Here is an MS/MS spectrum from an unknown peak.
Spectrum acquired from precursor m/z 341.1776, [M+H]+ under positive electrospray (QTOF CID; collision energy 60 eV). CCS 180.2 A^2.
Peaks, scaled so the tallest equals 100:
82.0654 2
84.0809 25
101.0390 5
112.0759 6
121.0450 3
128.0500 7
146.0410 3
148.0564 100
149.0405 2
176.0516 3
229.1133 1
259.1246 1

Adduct [M+H]+ -> M = 341.1776 - 1.0073 = 340.1703 Da
formula_candidates=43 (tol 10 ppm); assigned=C19H21FN4O; error=+1.1 ppm; rdbe=11
The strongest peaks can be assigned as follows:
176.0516 C10H7FNO+, loss of C9H15N3
148.0564 C9H7FN+, loss of C10H15N3O
128.0500 C9H6N+, loss of C10H16FN3O
112.0759 C6H10NO+, loss of C13H12FN3
101.0390 C8H5+, loss of C11H17FN4O
84.0809 C5H10N+, loss of C14H12FN3O
Annotated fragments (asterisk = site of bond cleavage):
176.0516 *C(=O)Cc1c[nH]c2cc(F)ccc12
148.0564 *Cc1c[nH]c2cc(F)ccc12
128.0500 *Cc1c[nH]c2cc(*)ccc12
84.0809 *CC1CCCN1*
Identity: 2-(6-fluoro-1H-indol-3-yl)-1-{2-[(4-methyl-1H-pyrazol-1-yl)methyl]pyrrolidin-1-yl}ethan-1-one, C19H21FN4O, structure c12cc(F)ccc1c(CC(=O)N1CCCC1Cn1cc(C)cn1)c[nH]2.
